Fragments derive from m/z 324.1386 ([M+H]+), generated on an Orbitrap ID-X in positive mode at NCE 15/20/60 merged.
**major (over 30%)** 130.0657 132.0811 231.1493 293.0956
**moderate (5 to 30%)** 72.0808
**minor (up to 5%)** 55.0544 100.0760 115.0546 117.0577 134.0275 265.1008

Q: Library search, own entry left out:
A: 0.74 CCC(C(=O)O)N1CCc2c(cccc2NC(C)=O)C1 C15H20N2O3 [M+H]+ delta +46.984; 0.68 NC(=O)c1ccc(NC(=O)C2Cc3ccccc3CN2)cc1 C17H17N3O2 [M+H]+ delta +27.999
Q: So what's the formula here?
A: C15H21N3O3S
Q: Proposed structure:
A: C1(C(=O)N2CCCC2)Cc2ccccc2CN1S(=O)(=O)NC
